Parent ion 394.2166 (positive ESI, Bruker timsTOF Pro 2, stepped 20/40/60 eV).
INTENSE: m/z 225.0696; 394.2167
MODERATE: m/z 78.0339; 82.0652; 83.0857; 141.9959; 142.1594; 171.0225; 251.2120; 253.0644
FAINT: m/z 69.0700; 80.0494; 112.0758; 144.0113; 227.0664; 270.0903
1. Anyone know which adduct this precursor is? [M+H]+
2. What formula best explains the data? C20H31N3O3S
3. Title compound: 3-({4-[2-(2-methylbutan-2-yl)pyrrolidine-1-carbonyl]piperidin-1-yl}sulfonyl)pyridine
4. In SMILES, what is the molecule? C1CC(C(C)(C)CC)N(C(=O)C2CCN(S(=O)(=O)c3cccnc3)CC2)C1
